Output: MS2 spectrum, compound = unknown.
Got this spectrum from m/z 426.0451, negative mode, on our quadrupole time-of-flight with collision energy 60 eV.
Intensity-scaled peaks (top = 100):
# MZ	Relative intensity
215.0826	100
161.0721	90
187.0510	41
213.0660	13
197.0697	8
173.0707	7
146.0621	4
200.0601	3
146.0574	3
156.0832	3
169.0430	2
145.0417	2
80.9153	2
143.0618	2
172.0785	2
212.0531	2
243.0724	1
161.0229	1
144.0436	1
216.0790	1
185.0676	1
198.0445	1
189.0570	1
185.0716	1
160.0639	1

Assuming [M-H]-, what neutral mass results? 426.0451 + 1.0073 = 427.0524 Da.
The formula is C20H18BrN3O3 (-1.8 ppm, RDBE 13).
Interpreting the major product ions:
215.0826 C12H11N2O2-, loss of C8H6BrNO
213.0660 C12H9N2O2-, loss of C8H8BrNO
200.0601 C11H8N2O2-, loss of C9H9BrNO
187.0510 C10H7N2O2-, loss of C10H10BrNO
173.0707 C10H9N2O-, loss of C10H8BrNO2
161.0721 C9H9N2O-, loss of C11H8BrNO2
146.0621 C9H8NO-, loss of C11H9BrN2O2
Substructures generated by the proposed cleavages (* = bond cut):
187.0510 *C(=O)Nc1ccc2c(c1)CCC(=O)N2
161.0721 *Nc1ccc2c(c1)CCC(=O)N2
146.0621 *c1ccc2c(c1)CCC(=O)N2
Match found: C20H18BrN3O3 / O=C1CCc2cc(NC(=O)C3CC(=O)N(c4ccccc4Br)C3)ccc2N1
